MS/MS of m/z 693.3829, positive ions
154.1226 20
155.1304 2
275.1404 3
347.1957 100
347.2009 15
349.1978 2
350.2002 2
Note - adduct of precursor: [2M+H]+. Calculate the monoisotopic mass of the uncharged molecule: 346.1893. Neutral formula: C19H26N2O4. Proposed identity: ethyl 3-[1-(oxan-4-yl)pyrrolidine-2-amido]benzoate. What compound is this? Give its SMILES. CCOC(=O)c1cccc(NC(=O)C2CCCN2C2CCOCC2)c1. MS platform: Bruker timsTOF Pro 2. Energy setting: 40 eV. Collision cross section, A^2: 269.4.
